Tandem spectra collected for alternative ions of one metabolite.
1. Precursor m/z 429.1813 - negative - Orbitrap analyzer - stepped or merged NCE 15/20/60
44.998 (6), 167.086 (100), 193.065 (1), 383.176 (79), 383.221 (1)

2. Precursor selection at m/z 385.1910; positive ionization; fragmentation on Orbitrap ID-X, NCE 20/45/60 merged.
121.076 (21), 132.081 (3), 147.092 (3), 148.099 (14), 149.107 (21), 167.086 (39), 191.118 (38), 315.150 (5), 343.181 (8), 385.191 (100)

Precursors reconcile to 384.1831 from 429.1813 as [M+HCOO]-; 384.1837 from 385.1910 as [M+H]+.
formula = C25H24N2O2
fragments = from the [M+H]+ precursor, 191.118 C11H15N2O+, 167.086 C13H11+, 149.107 C9H13N2+, 148.099 C9H12N2+, 121.076 C7H9N2+
smiles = CC(=O)N1CCCc2cc(NC(=O)Cc3ccc(-c4ccccc4)cc3)ccc21
